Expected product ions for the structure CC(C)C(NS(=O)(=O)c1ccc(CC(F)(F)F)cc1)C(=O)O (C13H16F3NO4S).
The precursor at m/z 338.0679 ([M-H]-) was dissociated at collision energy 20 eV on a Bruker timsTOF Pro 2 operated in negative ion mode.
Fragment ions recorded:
159.0425 / 4; 223.0047 / 85; 238.0162 / 38; 318.0626 / 25; 338.0683 / 100
